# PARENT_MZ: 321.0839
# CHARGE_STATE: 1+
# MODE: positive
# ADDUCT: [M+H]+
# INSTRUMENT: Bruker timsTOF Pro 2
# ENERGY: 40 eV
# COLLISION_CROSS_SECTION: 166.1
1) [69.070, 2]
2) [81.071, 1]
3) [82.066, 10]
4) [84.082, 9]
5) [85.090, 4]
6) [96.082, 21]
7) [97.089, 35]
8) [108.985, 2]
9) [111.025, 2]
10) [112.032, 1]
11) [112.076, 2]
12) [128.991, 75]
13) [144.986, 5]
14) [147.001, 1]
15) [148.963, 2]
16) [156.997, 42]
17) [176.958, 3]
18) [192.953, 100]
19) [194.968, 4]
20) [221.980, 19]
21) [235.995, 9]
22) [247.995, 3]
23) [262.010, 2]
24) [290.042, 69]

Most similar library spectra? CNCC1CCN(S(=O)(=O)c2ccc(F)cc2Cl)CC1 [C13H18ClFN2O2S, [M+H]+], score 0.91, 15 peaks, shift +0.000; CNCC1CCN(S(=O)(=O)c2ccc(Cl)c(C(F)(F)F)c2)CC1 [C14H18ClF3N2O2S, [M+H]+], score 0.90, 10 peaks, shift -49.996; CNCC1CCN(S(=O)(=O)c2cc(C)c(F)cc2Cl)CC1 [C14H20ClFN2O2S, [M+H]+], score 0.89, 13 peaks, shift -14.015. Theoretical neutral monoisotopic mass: 320.0762. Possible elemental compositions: C13H18ClFN2O2S (+1.5 ppm), C11H14F2N4O3S (+3.6 ppm), C18H15ClF2O (-4.1 ppm); 81 CHNOPSFCl formulas within 10 ppm. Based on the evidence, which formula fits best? C13H18ClFN2O2S. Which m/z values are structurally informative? 84.082 = tetrahydropyridinium (piperidine type). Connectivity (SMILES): C(NC)C1CCN(S(=O)(=O)c2cc(F)ccc2Cl)CC1. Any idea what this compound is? {[1-(2-chloro-5-fluorobenzenesulfonyl)piperidin-4-yl]methyl}(methyl)amine.
